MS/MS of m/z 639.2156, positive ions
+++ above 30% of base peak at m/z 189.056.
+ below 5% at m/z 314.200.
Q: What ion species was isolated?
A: [2M+H]+
Q: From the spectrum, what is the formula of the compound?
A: C16H17NO6
Q: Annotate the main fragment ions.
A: 189.056 C11H9O3+
Q: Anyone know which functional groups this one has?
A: carboxylic acid; amide; methoxy; benzene ring; morpholine; furan
Q: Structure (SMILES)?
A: COc1cccc2c(C)c(C(=O)N3CCOCC3C(=O)O)oc12
Q: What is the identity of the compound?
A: 4-(7-methoxy-3-methyl-1-benzofuran-2-carbonyl)morpholine-3-carboxylic acid
Q: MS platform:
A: Bruker timsTOF Pro 2
Q: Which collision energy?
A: 60 eV
Q: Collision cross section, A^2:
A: 234.3
